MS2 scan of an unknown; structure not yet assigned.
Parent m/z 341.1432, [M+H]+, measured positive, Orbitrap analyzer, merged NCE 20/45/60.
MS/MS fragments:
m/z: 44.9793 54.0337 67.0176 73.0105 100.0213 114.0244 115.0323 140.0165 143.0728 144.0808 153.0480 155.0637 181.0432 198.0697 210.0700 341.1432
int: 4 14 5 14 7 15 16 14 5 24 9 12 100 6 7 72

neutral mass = 340.1358
precursor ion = C18H21N4OS+
fragments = 181.0432 C8H9N2OS+; 144.0808 C10H10N+; 115.0323 C4H7N2S+
formula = C18H20N4OS
rdbe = 11
class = Indoles and derivatives / Indoles
groups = amide; aniline nitrogen; benzene ring; indole; thiazole
smiles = Cc1nc(NC2CC2)sc1C(=O)NCCc1c[nH]c2ccccc12
